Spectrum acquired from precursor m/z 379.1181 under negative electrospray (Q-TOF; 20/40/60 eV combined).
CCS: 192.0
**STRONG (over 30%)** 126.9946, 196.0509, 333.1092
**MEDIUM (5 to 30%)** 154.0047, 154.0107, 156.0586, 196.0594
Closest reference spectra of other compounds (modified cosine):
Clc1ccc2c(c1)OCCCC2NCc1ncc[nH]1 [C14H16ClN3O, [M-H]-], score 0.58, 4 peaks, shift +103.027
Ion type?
[M+HCOO]-
Which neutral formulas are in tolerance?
C8H21Cl2FN8O (-0.1 ppm), C11H16F2N6O4 (-0.6 ppm), C16H19ClN4O2 (+0.7 ppm), C13H25ClF2O3S (+5.4 ppm), C22H16F2O (+8.9 ppm); 75 CHNOPSFCl formulas within 10 ppm
What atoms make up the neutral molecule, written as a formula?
C16H19ClN4O2
What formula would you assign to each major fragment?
333.1092 C16H18ClN4O2-, 156.0586 C8H11ClN-, 154.0047 C7H5ClNO-, 126.9946 C6H4ClO-
Observed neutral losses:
CH2O2 (formic acid from the adduct) to 333.1092
Please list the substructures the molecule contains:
urea, benzene ring, pyrazole, aryl chloride
Suggested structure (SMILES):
c12cc(Cl)ccc1C(NC(=O)NCc1cnn(C)c1)CCCO2
